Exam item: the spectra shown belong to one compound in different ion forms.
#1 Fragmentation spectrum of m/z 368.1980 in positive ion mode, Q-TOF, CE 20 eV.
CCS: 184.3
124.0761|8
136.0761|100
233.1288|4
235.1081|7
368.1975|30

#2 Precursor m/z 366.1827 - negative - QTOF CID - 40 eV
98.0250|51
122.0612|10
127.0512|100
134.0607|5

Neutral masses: 367.1907 from 368.1980 as [M+H]+, 367.1900 from 366.1827 as [M-H]-.
What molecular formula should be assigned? C21H25N3O3
Give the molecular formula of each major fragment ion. from the [M+H]+ precursor, 235.1081 C12H15N2O3+, 233.1288 C13H17N2O2+, 136.0761 C8H10NO+, 124.0761 C7H10NO+
Propose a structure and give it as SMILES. c1ccccc1CCN1CC(C(=O)NCc2c(C)cc(C)[nH]c2=O)CC1=O
